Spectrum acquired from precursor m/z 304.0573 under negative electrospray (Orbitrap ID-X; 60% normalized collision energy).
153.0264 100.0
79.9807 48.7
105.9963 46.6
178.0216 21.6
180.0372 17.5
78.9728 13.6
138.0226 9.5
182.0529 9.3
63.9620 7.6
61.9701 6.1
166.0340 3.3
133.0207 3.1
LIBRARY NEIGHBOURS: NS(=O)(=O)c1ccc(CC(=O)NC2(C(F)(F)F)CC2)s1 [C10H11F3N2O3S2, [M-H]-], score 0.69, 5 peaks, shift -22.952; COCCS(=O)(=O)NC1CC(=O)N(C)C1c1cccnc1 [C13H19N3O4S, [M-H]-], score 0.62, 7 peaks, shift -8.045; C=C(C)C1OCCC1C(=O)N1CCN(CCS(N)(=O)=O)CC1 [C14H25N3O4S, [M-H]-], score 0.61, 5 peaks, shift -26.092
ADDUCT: [M-H]-
CANDIDATE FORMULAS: C11H13F2N3O3S (0.0 ppm), C8H20ClN3O3S2 (+3.7 ppm), C14H12FN3O2S (+3.8 ppm), C7H17Cl2N5O4 (-3.9 ppm); 27 CHNOPSFCl formulas within 5 ppm
FORMULA: C11H13F2N3O3S
SMILES: COCCS(=O)(=O)NCc1nc2c(F)c(F)ccc2[nH]1
